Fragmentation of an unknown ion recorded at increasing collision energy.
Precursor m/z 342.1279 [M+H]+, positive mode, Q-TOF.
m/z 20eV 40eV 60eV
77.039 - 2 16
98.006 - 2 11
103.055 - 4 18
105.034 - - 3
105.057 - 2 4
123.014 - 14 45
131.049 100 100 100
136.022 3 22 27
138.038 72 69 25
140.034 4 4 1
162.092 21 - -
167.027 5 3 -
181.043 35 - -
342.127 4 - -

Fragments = 181.043 C8H9N2OS+; 162.092 C10H12NO+; 138.038 C7H8NS+; 136.022 C7H6NS+; 131.049 C9H7O+; 123.014 C6H5NS+; 103.055 C8H7+; 98.006 C4H4NS+
Formula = C18H19N3O2S
Smiles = CN(Cc1cc2ccccc2o1)C(=O)NC(c1nccs1)C1CC1
